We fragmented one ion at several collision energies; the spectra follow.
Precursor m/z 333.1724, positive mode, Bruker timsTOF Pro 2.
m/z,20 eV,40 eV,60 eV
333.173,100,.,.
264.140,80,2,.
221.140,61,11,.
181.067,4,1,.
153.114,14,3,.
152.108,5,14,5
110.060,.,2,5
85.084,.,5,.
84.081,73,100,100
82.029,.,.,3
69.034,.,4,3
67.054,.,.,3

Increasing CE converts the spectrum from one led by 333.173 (C17H22FN4O2+) to one led by 84.081 (C5H10N+).
Q: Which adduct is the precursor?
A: [M+H]+
Q: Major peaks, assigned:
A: 264.140 C15H19FNO2+; 153.114 C7H13N4+; 84.081 C5H10N+
Q: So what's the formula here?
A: C17H21FN4O2
Q: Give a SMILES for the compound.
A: O=C(CCCOc1cccc(F)c1)N1CCCC(n2cncn2)C1
